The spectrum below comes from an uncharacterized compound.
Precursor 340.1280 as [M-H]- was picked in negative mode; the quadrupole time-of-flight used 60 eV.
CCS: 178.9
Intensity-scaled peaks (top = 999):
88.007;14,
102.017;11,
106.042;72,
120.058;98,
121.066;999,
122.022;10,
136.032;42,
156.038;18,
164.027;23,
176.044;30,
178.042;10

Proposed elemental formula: C16H18F3N3O2
Annotated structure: n1(C)nc(C)c(C(F)(F)F)c1NC(=O)COc1cc(C)cc(C)c1
